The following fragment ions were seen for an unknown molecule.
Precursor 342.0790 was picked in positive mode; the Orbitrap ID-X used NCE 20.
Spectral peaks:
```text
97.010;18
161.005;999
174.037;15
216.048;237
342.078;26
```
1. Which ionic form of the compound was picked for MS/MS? [M+H]+
2. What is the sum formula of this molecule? C18H15NO4S
3. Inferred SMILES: Cc1cc(OC2CN(C(=O)c3cc4ccccc4s3)C2)cc(=O)o1
